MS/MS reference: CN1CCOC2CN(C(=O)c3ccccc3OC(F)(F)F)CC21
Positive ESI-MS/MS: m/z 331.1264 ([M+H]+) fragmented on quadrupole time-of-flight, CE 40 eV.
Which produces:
(95.0295, 14)
(123.0246, 44) (C7H4FO+)
(126.0917, 3) (C7H12NO+)
(189.0165, 100) (C8H4F3O2+)
CCS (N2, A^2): 172.2
